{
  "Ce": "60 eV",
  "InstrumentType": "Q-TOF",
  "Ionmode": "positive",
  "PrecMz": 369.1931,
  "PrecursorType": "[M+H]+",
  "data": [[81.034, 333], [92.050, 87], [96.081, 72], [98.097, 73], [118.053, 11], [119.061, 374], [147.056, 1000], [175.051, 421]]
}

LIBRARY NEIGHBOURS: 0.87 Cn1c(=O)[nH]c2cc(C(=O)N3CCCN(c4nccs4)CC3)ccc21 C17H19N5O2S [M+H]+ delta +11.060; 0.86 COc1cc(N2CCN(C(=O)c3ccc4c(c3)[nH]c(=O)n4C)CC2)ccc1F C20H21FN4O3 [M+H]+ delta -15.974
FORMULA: C20H24N4O3
PRECURSOR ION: C20H25N4O3+
FRAGMENTS: 175.051 C9H7N2O2+, 147.056 C8H7N2O+, 119.061 C7H7N2+
GROUPS: amide, tertiary amine, benzene ring, piperidine, furan, imidazole
SMILES: CN1CCC(N(Cc2ccco2)C(=O)c2ccc3[nH]c(=O)n(C)c3c2)CC1
